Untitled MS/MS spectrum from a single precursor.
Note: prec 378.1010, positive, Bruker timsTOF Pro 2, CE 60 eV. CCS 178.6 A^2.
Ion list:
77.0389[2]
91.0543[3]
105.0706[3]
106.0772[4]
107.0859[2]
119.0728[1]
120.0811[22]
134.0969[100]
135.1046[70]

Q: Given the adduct [M+H]+, what is the neutral mass? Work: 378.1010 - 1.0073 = 377.0937 Da.
Of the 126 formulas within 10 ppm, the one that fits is C18H19NO6S (+1.1 ppm, RDBE 10).
Diagnostic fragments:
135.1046 C9H13N+, loss of C9H7O6S
134.0969 C9H12N+, loss of C9H8O6S
120.0811 C8H10N+, loss of C10H10O6S
106.0772 C8H10+, loss of C10H10NO6S
91.0543 C7H7+, loss of C11H13NO6S
We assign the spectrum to 7-[(3,5-dimethylphenyl)(methyl)sulfamoyl]-2,3-dihydro-1,4-benzodioxine-5-carboxylic acid, formula C18H19NO6S, SMILES Cc1cc(C)cc(N(C)S(=O)(=O)c2cc3c(c(C(=O)O)c2)OCCO3)c1.
